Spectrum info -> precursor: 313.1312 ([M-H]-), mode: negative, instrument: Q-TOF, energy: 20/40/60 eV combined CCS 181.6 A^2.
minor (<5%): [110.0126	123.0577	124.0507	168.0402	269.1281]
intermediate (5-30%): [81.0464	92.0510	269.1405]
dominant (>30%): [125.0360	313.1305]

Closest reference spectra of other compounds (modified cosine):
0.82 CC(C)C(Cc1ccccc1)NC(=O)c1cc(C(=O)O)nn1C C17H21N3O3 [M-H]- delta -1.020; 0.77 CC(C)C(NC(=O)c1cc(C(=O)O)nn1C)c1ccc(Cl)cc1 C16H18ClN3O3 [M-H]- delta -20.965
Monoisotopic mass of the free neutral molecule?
314.1379
Possible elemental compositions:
C15H26Cl2F2 (+1.6 ppm), C16H18N4O3 (+1.9 ppm), C13H22ClF3N2O (+3.8 ppm), C11H19ClN8O (+4.6 ppm), C15H22O7 (+6.1 ppm); 41 CHNOPSFCl formulas within 10 ppm
What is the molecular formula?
C16H18N4O3
Ion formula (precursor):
C16H17N4O3-
Which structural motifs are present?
carboxylic acid; amide; aniline nitrogen; benzene ring; pyrazole
Proposed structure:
c1cccc(NC2CC(NC(=O)c3cc(C(=O)O)nn3C)C2)c1
Assigned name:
1-methyl-5-{[3-(phenylamino)cyclobutyl]carbamoyl}-1H-pyrazole-3-carboxylic acid
